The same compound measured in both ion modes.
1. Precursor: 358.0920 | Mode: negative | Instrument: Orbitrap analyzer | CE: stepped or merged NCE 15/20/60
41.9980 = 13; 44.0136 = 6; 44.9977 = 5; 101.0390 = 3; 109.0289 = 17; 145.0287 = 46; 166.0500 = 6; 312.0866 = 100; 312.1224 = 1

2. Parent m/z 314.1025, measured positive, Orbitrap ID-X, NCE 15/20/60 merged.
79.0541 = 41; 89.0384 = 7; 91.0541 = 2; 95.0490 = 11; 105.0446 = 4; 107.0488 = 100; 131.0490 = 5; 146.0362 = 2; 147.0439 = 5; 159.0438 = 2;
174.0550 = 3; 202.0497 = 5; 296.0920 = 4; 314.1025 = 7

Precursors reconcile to 313.0938 from 358.0920 as [M+HCOO]-, 313.0952 from 314.1025 as [M+H]+.
- Which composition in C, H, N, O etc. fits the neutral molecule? C17H15NO5
- Annotate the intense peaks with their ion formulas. from the [M+H]+ precursor, 131.0490 C9H7O+, 107.0488 C7H7O+, 95.0490 C6H7O+, 89.0384 C7H5+, 79.0541 C6H7+
- Please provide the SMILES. O=C(NCCC(O)c1ccco1)c1cc(=O)c2ccccc2o1
